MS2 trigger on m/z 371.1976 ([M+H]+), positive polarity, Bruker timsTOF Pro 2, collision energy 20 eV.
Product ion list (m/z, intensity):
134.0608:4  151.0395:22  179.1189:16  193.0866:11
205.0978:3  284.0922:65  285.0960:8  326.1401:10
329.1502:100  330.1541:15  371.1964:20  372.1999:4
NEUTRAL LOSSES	C3H6 (propene) to 329.1502
FORMULA	C21H26N2O4
SMILES	CCNC(=O)c1ccc(C)c(NC(=O)c2ccc(OC)cc2OC(C)C)c1
